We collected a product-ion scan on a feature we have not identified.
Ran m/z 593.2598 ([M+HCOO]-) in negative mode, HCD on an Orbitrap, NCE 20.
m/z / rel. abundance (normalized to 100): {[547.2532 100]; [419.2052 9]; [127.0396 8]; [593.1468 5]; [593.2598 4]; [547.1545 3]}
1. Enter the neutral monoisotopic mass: 548.2621
2. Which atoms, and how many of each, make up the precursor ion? C30H41O12-
3. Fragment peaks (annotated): 547.2532 C29H39O10-; 419.2052 C23H31O7-; 127.0396 C6H7O3-
4. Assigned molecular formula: C29H40O10
5. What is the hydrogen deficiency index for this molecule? 10
6. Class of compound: Steroids and steroid derivatives / Steroid lactones
7. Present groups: lactone, aldehyde, alcohol, steroid-type tetracycle
8. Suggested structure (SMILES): C1CC2(C)C(O)(C3=CC(=O)OC3)CCC2(O)C2CCC3CC4OC5OC(C)CC(O)C5(O)OC4CC3(C=O)C12
